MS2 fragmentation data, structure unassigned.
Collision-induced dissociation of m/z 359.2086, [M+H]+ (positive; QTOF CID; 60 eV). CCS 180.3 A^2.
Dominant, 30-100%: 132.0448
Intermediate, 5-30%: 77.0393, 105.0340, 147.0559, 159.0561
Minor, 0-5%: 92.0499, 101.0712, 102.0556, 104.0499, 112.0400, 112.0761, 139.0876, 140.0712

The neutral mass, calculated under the [M+H]+ assumption, is 359.2086 - 1.0073 = 358.2013 Da.
10 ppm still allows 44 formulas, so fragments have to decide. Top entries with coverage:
C12H26N10OS +0.4 ppm, 90%
C19H26N4O3 +2.3 ppm, 100%
C13H27N8O2P +5.2 ppm, 91%
C12H23FN10O2 +6.6 ppm, 91%
C24H26N2O -8.9 ppm, 97%
C19H26N4O3 accounts for m/z 140.0712 as C7H10NO2+, something the runner-up C24H26N2O cannot do.
Preferred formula C19H26N4O3 -- +2.3 ppm, RDBE 9, strongest fragment support.
Top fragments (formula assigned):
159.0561 C9H7N2O+, loss of C10H20N2O2
147.0559 C8H7N2O+, loss of C11H20N2O2
112.0761 C6H10NO+, loss of C13H17N3O2
77.0393 C6H5+, loss of C13H22N4O3; phenyl
Structure: CCN(CC(=O)NC(C)(C)C)C(=O)CCn1ncc(=O)c2ccccc21 (C19H26N4O3).
